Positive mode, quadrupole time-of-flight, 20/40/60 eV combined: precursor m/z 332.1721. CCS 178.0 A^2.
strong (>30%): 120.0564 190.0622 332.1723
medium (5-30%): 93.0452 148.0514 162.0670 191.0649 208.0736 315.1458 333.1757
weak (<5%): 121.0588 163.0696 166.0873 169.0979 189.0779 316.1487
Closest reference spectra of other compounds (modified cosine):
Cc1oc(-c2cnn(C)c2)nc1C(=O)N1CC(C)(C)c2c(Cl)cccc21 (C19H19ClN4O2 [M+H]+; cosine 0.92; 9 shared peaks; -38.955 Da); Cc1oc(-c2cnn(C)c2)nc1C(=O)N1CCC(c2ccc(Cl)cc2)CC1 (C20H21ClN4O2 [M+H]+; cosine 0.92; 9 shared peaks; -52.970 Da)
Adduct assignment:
[M+H]+
Based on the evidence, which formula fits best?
C16H21N5O3
Assign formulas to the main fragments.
315.1458 C16H19N4O3+; 190.0622 C9H8N3O2+; 162.0670 C8H8N3O+; 148.0514 C7H6N3O+; 120.0564 C6H6N3+
Neutral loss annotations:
H3N (ammonia) to 315.1458
Translate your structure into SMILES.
Cc1oc(-c2cnn(C)c2)nc1C(=O)N1CC(C(N)=O)CCC1C
